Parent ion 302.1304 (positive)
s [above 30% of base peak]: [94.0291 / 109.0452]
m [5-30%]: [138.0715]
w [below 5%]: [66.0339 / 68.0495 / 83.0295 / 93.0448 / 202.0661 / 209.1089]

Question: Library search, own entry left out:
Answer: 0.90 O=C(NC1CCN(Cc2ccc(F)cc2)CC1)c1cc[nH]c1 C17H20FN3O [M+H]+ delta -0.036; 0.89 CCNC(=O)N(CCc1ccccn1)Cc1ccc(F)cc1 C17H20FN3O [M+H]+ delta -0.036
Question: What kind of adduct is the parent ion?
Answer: [M+H]+
Question: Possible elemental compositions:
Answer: C16H16FN3O2 (+1.6 ppm), C10H22Cl2FN5 (-1.7 ppm), C12H25Cl2NO3 (+6.6 ppm), C8H21ClFN7S (-6.8 ppm), C9H21F2N5S2 (+8.2 ppm); 33 CHNOPSFCl formulas within 10 ppm
Question: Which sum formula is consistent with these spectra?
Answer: C16H16FN3O2
Question: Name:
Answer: N-{1-[(4-fluorophenyl)methyl]-2-oxopyrrolidin-3-yl}-1H-pyrrole-2-carboxamide
Question: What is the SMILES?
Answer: O=C(NC1CCN(Cc2ccc(F)cc2)C1=O)c1ccc[nH]1
Question: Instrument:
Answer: Bruker timsTOF Pro 2
Question: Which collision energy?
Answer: 40 eV
Question: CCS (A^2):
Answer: 171.1
